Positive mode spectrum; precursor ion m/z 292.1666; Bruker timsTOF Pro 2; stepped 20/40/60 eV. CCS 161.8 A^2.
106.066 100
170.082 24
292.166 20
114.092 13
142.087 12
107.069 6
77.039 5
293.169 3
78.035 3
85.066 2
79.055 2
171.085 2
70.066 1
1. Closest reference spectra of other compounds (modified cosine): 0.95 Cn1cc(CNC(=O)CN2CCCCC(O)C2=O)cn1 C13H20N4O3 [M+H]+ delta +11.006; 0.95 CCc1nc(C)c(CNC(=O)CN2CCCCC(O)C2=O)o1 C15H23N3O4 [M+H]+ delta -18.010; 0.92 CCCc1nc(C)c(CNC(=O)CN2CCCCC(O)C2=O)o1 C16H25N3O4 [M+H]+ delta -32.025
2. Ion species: [M+H]+
3. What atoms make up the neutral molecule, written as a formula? C15H21N3O3
4. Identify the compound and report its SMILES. O=C(CN1CCCCC(O)C1=O)NCCc1ccncc1
